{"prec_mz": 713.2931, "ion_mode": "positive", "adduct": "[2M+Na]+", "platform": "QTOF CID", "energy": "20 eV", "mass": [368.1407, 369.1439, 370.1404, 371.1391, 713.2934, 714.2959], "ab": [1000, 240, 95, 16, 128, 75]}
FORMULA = C18H23N3O2S
